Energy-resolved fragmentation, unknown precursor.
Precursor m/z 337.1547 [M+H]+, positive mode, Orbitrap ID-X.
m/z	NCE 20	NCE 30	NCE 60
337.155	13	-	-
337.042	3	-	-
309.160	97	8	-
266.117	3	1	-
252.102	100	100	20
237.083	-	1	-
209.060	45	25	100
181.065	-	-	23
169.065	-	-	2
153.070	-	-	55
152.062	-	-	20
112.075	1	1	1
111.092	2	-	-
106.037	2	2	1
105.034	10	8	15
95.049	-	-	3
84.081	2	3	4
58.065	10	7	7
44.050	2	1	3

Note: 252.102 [C16H14NO2+] is the top peak at low CE, replaced by 209.060 [C14H9O2+] once the energy is high.
fragments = 309.160 C19H21N2O2+; 252.102 C16H14NO2+; 209.060 C14H9O2+; 181.065 C13H9O+; 153.070 C12H9+; 152.062 C12H8+; 105.034 C7H5O+; 58.065 C3H8N+
formula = C20H20N2O3
name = 4-(4-benzoylbenzoyl)-3,3-dimethylpiperazin-2-one
smiles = CC1(C)C(=O)NCCN1C(=O)c1ccc(C(=O)c2ccccc2)cc1
